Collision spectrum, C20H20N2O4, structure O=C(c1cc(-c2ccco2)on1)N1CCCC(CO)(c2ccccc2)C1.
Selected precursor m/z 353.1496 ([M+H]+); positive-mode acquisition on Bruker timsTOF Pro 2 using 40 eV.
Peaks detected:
>30%: [91.055 [C7H7+]]
5-30%: [95.013 115.055 [C9H7+] 129.070 [C10H9+] 157.102 [C12H13+] 162.019 [C8H4NO3+] 172.113 [C12H14N+]]
<5%: [128.062 [C10H8+]]
CCS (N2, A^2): 183.4
